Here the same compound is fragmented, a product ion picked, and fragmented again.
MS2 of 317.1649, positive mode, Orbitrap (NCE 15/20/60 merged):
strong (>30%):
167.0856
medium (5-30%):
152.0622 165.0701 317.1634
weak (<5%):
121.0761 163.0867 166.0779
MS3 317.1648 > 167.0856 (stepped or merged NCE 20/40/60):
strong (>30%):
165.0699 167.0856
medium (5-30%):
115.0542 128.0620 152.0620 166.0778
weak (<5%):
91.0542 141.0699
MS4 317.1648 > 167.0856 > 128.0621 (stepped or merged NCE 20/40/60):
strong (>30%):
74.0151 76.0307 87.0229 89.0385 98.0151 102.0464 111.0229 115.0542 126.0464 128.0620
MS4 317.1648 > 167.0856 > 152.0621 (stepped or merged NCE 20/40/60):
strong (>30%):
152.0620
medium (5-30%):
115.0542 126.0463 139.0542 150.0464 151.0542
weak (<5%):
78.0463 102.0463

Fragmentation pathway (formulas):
C21H21N2O+ -(C8H10N2O)-> C13H11+ -(C3H3)-> C10H8+
C21H21N2O+ -(C8H10N2O)-> C13H11+ -(CH3)-> C12H8+
Adduct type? [M+H]+. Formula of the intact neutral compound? C21H20N2O. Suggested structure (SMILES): CC(=O)Nc1ccc(NCc2ccc(-c3ccccc3)cc2)cc1.
